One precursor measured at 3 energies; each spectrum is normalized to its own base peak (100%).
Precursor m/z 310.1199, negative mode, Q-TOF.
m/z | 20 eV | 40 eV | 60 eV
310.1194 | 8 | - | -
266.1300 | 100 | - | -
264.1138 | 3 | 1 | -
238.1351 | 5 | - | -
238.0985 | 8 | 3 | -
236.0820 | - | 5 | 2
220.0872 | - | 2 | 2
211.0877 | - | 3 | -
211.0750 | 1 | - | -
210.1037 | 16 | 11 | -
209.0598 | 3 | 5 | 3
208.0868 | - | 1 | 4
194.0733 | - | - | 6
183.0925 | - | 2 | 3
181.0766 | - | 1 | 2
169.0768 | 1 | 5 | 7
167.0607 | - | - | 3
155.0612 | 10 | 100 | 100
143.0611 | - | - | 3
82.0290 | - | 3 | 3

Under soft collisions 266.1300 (C16H16N3O-) leads; under hard collisions 155.0612 (C10H7N2-) leads.
{"adduct": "[M-H]-", "fragments": "266.1300 C16H16N3O-, 210.1037 C13H12N3-, 155.0612 C10H7N2-", "formula": "C17H17N3O3", "smiles": "O=C(O)CN(C(=O)c1cnc(-c2ccccc2)nc1)C1CCC1"}
